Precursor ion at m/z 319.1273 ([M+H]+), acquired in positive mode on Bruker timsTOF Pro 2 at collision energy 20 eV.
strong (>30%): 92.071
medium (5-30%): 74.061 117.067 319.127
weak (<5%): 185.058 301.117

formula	C14H17F3N2O3
name	3-(1,3-dihydroxypropan-2-yl)-1-[1-(trifluoromethyl)-2,3-dihydro-1H-inden-1-yl]urea
smiles	c1cccc2c1CCC2(NC(=O)NC(CO)CO)C(F)(F)F
